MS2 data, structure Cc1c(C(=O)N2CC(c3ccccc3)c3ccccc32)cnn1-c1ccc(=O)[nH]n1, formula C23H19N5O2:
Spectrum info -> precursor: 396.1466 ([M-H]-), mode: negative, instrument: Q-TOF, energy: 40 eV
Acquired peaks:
118.029 82 C7H4NO-
147.055 53
173.049 95
192.083 581 C14H10N-
194.097 522 C14H12N-
302.130 133 C19H16N3O-
340.151 42
396.147 999 C23H18N5O2-
